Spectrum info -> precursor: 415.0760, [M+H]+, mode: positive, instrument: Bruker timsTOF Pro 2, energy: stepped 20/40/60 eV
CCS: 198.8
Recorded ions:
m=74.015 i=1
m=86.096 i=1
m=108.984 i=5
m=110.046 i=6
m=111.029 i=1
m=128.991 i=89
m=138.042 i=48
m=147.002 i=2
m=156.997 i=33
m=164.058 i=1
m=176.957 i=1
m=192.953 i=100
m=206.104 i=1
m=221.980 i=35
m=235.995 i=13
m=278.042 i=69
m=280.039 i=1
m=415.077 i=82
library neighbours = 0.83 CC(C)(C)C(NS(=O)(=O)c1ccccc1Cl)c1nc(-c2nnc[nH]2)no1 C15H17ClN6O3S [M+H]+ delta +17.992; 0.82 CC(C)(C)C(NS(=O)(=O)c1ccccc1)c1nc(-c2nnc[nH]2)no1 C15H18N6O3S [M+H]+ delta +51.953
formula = C15H16ClFN6O3S
fragments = 278.042 C11H14ClFNO2S+, 192.953 C6H3ClFO2S+, 128.991 C6H3ClF+
groups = sulfonamide; benzene ring; aryl fluoride; aryl chloride
smiles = CC(C)CC(NS(=O)(=O)c1ccc(F)c(Cl)c1)c1nc(-c2nnc[nH]2)no1
